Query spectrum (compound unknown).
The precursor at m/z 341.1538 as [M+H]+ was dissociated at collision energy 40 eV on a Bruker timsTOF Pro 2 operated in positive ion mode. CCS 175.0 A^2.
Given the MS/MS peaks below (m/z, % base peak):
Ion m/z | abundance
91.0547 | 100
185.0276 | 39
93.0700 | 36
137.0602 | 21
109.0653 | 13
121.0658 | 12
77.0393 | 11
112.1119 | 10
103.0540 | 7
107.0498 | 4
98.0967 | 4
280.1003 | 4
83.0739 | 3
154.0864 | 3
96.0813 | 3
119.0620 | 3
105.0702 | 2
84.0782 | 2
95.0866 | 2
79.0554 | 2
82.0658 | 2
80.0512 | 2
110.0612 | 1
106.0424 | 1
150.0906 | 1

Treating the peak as [M+H]+ leaves a neutral of 341.1538 - 1.0073 = 340.1465 Da.
At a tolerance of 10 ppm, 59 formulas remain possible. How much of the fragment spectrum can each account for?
C15H22FN4O2P +0.2 ppm, 99%
C16H22ClFN4O -0.3 ppm, 99%
C14H18F2N6O2 +1.7 ppm, 99%
C16H24N2O4S +2.5 ppm, 98%
The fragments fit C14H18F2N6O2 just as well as C16H24N2O4S, but the true formula is C16H24N2O4S (+2.5 ppm, RDBE 6).
MS2 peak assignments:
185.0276 C8H9O3S+, loss of C8H16N2O
121.0658 C8H9O+, loss of C8H16N2O3S
109.0653 C7H9O+, loss of C9H16N2O3S
93.0700 C7H9+, loss of C9H16N2O4S
91.0547 C7H7+, loss of C9H18N2O4S
The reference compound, COc1ccc(C)cc1S(=O)(=O)N1CCCC(CC(N)=O)CC1, has the formula C16H24N2O4S.
